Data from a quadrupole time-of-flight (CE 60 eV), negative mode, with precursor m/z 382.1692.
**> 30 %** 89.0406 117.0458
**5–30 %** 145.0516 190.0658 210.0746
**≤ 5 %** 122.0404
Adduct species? [M-H]-
State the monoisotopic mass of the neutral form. 383.1758
Formula, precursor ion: C20H21FN5O2-
Which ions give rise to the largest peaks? 145.0516 C7H5N4-; 122.0404 C7H5FN-
What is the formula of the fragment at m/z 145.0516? C7H5N4-
Provide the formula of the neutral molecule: C20H22FN5O2
Index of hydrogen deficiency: 12
Structural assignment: COCc1cc(F)ccc1NC(=O)C(C(C)C)n1nnc(-c2ccccc2)n1
